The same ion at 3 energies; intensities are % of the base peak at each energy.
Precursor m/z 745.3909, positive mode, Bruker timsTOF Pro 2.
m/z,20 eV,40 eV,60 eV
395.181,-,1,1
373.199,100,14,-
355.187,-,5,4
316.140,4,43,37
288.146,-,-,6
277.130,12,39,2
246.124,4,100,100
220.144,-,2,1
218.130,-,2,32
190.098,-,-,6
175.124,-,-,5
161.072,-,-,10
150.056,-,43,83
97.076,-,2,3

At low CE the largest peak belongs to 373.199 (C18H25N6O3+); by high CE, 246.124 (C13H16N3O2+) is largest.
adduct	[2M+H]+
fragments	373.199 C18H25N6O3+, 316.140 C15H18N5O3+, 277.130 C13H17N4O3+, 246.124 C13H16N3O2+, 218.130 C12H16N3O+, 161.072 C9H9N2O+, 150.056 C8H8NO2+
formula	C18H24N6O3
smiles	C1(C(=O)NCc2nnc(CC)o2)CC(=O)N(C2CC2)C1c1cnn(C)c1C
